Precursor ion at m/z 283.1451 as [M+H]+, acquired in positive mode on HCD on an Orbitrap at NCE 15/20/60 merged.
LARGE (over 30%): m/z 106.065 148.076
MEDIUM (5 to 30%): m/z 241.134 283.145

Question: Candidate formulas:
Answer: C11H24Cl2N4 (+0.1 ppm), C7H19FN8OS (-3.0 ppm), C17H18N2O2 (+3.5 ppm); 12 CHNOPSFCl formulas within 5 ppm
Question: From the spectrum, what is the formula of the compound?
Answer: C17H18N2O2
Question: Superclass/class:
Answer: Benzenoids > Benzene and substituted derivatives > Diphenylmethanes
Question: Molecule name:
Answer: 4',4''-Methylenebis(acetanilide)
Question: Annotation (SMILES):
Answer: CC(=O)Nc1ccc(Cc2ccc(NC(C)=O)cc2)cc1
